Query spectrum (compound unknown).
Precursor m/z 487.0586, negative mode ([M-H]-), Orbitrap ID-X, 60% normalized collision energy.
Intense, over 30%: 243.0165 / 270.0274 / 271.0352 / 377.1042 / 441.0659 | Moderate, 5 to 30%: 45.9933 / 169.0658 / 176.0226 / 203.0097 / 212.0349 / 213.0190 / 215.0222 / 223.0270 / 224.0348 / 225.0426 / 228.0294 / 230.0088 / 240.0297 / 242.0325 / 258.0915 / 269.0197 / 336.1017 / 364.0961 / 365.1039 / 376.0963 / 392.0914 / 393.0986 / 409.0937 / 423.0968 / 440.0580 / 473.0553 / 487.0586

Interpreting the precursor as [M-H]- gives M = 487.0586 + 1.0073, i.e. 488.0659 Da.
273 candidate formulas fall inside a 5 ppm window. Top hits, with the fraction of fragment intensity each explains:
C17H15ClF2N6O7 0.0 ppm, 67%
C13H20Cl2F2N10S2 0.0 ppm, 67%
C21H24Cl2FN2O2PS +0.3 ppm, 67%
C16H15F3N8O3S2 -0.4 ppm, 77%
C25H16N2O7S -4.0 ppm, 94%
Since C25H16N2O7S explains more fragment intensity than any rival, it was chosen (-4.0 ppm, RDBE 19).
Can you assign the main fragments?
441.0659 C25H15NO5S-, loss of a nitro radical (NO2)
440.0580 C25H14NO5S-, loss of HNO2
271.0352 C13H7N2O5-, loss of C12H8O2S
270.0274 C13H6N2O5-, loss of C12H9O2S
240.0297 C13H6NO4-, loss of C12H9NO3S
224.0348 C13H6NO3-, loss of C12H9NO4S
169.0658 C12H9O-, loss of C13H6N2O6S
Structural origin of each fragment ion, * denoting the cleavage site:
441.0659 *c1ccc2oc3cc(NS(=O)(=O)c4ccc(-c5ccccc5)cc4)cc(O)c3c(=O)c2c1
440.0580 *c1ccc2oc3cc(NS(=O)(=O)c4ccc(-c5ccccc5)cc4)cc(O)c3c(=O)c2c1
271.0352 *Nc1cc(O)c2c(=O)c3cc([N+](=O)[O-])ccc3oc2c1
270.0274 *Nc1cc(O)c2c(=O)c3cc([N+](=O)[O-])ccc3oc2c1
Here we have PGAM1-IN-2, C25H16N2O7S, whose SMILES is O=c1c2cc([N+](=O)[O-])ccc2oc2cc(NS(=O)(=O)c3ccc(-c4ccccc4)cc3)cc(O)c12.
